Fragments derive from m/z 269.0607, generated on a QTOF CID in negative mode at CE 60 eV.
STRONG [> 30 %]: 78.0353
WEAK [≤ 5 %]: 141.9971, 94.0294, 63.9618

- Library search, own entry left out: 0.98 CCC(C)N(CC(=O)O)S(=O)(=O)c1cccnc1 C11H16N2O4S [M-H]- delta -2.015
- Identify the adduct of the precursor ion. [M-H]-
- Uncharged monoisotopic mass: 270.0674
- Which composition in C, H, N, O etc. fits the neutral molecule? C11H14N2O4S
- Enter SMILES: O=C(O)CN(CC1CC1)S(=O)(=O)c1cccnc1
